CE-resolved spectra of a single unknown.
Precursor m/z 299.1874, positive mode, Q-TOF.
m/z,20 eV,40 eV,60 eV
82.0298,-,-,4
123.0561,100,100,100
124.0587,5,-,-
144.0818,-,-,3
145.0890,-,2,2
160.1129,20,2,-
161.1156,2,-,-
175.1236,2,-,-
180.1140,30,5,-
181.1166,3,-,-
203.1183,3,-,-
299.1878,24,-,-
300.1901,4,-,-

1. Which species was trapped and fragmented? [M+H]+
2. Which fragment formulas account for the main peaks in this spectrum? 180.1140 C9H14N3O+; 160.1129 C11H14N+; 123.0561 C6H7N2O+
3. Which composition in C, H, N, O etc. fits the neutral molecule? C17H22N4O
4. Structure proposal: C1c2ccccc2N(C)CC(C)N1C(=O)c1cn(C)nc1C
